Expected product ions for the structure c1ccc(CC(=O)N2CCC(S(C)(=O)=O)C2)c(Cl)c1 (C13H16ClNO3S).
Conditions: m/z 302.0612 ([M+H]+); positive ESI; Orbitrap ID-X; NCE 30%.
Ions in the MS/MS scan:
High: 150.0580, 125.0149
Mid: 62.0182, 302.0615
